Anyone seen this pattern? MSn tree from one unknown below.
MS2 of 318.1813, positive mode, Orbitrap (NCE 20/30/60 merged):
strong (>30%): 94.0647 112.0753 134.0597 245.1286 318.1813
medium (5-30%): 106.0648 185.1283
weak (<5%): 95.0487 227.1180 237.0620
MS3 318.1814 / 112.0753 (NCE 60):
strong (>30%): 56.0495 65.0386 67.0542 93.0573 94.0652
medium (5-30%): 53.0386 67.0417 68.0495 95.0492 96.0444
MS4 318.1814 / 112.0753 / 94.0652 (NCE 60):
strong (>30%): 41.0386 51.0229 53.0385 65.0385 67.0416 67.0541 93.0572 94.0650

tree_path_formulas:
C17H24N3O3+, minus C11H14N2O2 gives C6H10NO+, minus H2O gives C6H8N+
Adduct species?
[M+H]+
Best-fit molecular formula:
C17H23N3O3
Tentative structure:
CN(C)C(=O)C1CC2OCCC2N1C(=O)CCc1cccnc1
